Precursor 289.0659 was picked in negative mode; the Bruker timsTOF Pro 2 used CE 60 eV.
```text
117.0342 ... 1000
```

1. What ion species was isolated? [M-H]-
2. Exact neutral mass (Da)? 290.0725
3. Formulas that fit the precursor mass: C14H12ClFN4 (-1.0 ppm), C14H14N2O3S (+2.3 ppm), C9H9F3N6O2 (-2.5 ppm), C11H12F6O2 (-3.4 ppm); 54 CHNOPSFCl formulas within 10 ppm
4. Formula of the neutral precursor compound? C14H14N2O3S
5. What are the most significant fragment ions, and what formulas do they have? 117.0342 C8H5O-
6. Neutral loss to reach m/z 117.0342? C6H8N2O2S
7. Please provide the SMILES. CC1(C)CC1(C#N)NS(=O)(=O)c1cccc2ccoc12
